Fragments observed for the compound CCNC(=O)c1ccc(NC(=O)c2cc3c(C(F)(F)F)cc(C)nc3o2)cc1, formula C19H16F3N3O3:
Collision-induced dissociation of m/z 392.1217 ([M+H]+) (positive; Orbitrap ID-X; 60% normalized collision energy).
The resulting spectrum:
44.0131 | 10 <CH2NO+>
65.0385 | 13
111.0440 | 15
121.0284 | 100
121.0392 | 15
172.0371 | 17 <C8H5F3N+>
227.0432 | 5 <C10H6F3N2O+>
228.0270 | 74 <C10H5F3NO2+>
